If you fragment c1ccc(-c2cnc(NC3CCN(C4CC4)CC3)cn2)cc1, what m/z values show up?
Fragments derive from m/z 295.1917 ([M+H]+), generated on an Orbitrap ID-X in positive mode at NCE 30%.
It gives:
mz <- c(124.1118, 224.1183, 70.0648, 295.1920, 238.1340, 96.0805, 72.0805, 55.0541, 172.0869, 82.0648)
int <- c(1.00, 0.19, 0.15, 0.08, 0.07, 0.05, 0.04, 0.03, 0.02, 0.02)
ann <- c("C8H14N+", "C14H14N3+", "C4H8N+", "C18H23N4+", "C15H16N3+", "C6H10N+", "C4H10N+", "C4H7+", "C10H10N3+", "C5H8N+")
